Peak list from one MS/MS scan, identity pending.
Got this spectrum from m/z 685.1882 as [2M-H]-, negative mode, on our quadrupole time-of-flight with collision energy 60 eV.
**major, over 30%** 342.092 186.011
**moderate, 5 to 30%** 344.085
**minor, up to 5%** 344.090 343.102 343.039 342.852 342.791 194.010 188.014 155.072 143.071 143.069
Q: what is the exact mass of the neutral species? 343.0987
Which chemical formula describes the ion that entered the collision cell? C32H37Cl2F2N2O8-
Major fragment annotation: 342.092 C16H18ClFNO4-, 143.071 C7H11O3-
Assignment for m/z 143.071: C7H11O3-
Candidate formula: C16H19ClFNO4
Compound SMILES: C(=O)(NCC(C(=O)O)C1CCOCC1)c1ccc(C)c(Cl)c1F
